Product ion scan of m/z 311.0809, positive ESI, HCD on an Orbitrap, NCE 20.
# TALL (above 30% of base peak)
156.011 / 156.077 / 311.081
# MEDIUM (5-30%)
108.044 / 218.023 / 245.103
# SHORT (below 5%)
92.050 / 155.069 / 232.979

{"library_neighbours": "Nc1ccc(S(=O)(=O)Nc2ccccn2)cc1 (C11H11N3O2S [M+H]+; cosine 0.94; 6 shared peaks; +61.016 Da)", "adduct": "[M+H]+", "candidate_formulas": "C12H14N4O4S (+0.2 ppm), C12H20ClO5P (-0.2 ppm), C12H20ClFN2S2 (-1.4 ppm), C13H10N8S (-4.2 ppm), C13H15FN4S2 (+4.5 ppm); 32 CHNOPSFCl formulas within 5 ppm", "formula": "C12H14N4O4S", "name": "sulfadimethoxine", "smiles": "COc1cc(NS(=O)(=O)c2ccc(N)cc2)nc(OC)n1"}
